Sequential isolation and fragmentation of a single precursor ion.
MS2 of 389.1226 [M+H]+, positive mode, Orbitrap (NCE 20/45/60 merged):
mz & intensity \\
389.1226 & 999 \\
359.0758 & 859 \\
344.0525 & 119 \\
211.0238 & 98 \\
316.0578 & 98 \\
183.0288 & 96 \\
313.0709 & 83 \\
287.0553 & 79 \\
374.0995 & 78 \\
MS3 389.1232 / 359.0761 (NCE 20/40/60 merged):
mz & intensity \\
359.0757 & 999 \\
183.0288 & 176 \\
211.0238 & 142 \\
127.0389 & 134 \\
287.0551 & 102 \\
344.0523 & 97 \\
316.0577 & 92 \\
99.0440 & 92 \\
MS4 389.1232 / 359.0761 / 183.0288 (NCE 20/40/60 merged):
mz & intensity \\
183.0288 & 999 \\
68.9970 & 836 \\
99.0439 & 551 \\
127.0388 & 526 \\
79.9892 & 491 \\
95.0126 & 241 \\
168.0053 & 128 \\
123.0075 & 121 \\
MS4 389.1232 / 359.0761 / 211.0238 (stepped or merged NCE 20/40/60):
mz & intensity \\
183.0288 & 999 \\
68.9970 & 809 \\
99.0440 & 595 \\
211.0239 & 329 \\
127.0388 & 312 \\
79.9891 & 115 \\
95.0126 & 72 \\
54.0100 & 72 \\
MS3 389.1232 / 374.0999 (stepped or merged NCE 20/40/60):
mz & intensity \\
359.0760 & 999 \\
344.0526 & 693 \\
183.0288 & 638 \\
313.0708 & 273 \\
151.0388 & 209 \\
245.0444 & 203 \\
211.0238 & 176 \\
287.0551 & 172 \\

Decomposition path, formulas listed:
C20H21O8+, minus C2H6 gives C18H15O8+
C20H21O8+, minus CH3 gives C19H18O8+
Chemical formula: C20H20O8
SMILES: c1cc(-c2cc(=O)c3c(OC)c(OC)c(OC)c(OC)c3o2)cc(O)c1OC
Substance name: 3'-Demethylnobiletin
